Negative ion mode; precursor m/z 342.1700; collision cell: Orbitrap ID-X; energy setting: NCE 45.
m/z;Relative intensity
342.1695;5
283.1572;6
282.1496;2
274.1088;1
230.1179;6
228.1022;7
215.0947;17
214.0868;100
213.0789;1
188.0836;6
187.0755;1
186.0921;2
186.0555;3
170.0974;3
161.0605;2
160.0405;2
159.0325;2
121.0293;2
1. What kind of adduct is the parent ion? [M-H]-
2. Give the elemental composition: C20H25NO4
3. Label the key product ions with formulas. 283.1572 C18H21NO2-, 230.1179 C14H16NO2-, 228.1022 C14H14NO2-, 215.0947 C13H13NO2-, 214.0868 C13H12NO2-, 188.0836 C12H12O2-
4. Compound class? Phenol ethers / Anisoles
5. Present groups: carboxylic acid; methoxy; nitrile; benzene ring
6. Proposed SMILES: COc1ccc(C2(C#N)CCC(C(=O)O)CC2)cc1OC1CCCC1
7. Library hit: Cilomilast
